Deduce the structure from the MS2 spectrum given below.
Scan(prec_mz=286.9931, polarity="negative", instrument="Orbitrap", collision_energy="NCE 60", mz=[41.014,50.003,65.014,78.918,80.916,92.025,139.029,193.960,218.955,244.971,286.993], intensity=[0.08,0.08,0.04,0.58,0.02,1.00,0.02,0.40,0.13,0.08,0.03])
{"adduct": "[M-H]-", "formula": "C12H9BrN4", "name": "4-(5-bromo-1H-indol-3-yl)pyrimidin-2-amine", "smiles": "n1c(-c2c[nH]c3ccc(Br)cc23)ccnc1N", "main_genus": "Aplidium"}
